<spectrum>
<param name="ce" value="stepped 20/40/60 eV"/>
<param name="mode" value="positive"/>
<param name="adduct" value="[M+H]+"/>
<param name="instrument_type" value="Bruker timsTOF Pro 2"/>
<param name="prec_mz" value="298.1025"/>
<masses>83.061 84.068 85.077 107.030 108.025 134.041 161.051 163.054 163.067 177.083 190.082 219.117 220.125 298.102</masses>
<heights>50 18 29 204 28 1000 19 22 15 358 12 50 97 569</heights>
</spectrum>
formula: C13H16FN3O2S
smiles: CS(=O)(=O)N1CCN(Cc2ccc(C#N)cc2F)CC1
